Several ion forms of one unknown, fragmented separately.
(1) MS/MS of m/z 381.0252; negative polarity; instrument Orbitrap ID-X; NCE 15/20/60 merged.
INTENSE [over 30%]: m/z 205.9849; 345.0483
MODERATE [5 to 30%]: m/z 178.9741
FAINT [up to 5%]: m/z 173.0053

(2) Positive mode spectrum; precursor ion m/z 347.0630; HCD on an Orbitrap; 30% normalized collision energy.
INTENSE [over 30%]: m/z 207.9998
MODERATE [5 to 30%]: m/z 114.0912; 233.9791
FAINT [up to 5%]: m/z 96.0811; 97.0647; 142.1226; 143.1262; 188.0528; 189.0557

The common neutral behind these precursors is 346.0558 from 381.0252 as [M+Cl]-, 346.0557 from 347.0630 as [M+H]+.
What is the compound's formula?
C15H14N4O2S2
Product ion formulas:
from the [M+Cl]- precursor, 345.0483 C15H13N4O2S2-, 205.9849 C8H4N3S2-
Which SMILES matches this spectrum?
C=CC1OCCC1NC(=O)Nc1nc2ccc3scnc3c2s1
